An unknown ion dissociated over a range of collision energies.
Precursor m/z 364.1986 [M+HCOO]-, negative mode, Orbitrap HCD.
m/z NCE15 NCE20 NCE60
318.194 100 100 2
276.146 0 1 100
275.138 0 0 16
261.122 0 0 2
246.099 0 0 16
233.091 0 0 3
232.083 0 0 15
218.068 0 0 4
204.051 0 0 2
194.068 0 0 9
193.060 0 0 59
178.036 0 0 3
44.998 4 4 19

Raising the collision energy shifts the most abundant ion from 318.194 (C16H24N5O2-) to 276.146 (C13H18N5O2-).
Fragments: 318.194 C16H24N5O2-, 276.146 C13H18N5O2-, 246.099 C11H12N5O2-, 232.083 C10H10N5O2-, 193.060 C7H7N5O2-
Formula: C16H25N5O2
Smiles: Cn1c(=O)n(C)c(=O)c2c1nc(NC1CCCCC1)n2C(C)C
Name: 8-(cyclohexylamino)-7-isopropyl-1,3-dimethyl-3,7-dihydro-1H-purine-2,6-dione
